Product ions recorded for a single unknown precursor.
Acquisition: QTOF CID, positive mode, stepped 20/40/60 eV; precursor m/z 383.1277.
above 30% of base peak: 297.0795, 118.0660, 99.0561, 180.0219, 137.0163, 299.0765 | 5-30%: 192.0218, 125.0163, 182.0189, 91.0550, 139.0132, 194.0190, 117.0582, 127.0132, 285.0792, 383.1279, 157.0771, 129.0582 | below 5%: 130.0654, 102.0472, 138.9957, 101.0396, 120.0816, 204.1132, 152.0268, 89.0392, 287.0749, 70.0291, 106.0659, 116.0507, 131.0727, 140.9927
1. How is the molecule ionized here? [M+H]+
2. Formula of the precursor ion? C20H20ClN4O2+
3. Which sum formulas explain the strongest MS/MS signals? 297.0795 C17H14ClN2O+, 118.0660 C8H8N+, 99.0561 C4H7N2O+
4. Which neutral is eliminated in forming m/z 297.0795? C3H6N2O
5. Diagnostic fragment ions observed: 125.0163 = chlorobenzyl, 91.0550 = benzyl/tropylium
6. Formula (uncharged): C20H19ClN4O2
7. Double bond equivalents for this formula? 13
8. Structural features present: aniline nitrogen, urea, benzene ring, aryl chloride
9. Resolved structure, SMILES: O=C1NCCN1Cc1ccccc1NCc1ncc(-c2ccccc2Cl)o1
